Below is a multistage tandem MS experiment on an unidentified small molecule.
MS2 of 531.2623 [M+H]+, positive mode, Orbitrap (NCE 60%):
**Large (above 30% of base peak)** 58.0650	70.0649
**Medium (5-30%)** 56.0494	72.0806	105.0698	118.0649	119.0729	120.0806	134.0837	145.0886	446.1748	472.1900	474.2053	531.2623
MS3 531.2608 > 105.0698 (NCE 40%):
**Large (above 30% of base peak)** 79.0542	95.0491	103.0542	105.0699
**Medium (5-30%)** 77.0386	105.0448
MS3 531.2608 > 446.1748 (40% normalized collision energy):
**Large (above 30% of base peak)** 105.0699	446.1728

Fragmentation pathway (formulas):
C31H31N8O+ -(C23H22N8O)-> C8H9+
C31H31N8O+ -(C5H11N)-> C26H20N7O+
1. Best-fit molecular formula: C31H30N8O
2. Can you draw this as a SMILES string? Cc1cccc(C)c1-n1c(=O)c2cnc(Nc3ccc(N4CCN(C)CC4)cc3)nc2n2c3ccccc3nc12
3. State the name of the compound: Lck Inhibitor
